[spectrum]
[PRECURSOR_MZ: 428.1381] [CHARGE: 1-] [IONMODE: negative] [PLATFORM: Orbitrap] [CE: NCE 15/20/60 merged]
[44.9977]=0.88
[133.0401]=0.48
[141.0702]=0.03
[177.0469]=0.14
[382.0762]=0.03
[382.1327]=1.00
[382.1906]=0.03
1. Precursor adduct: [M+HCOO]-
2. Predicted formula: C21H22ClN3O2
3. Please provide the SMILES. c1ccc(-c2cnn(CCNC(=O)C3(c4ccc(Cl)cc4)CCCC3)c2)o1
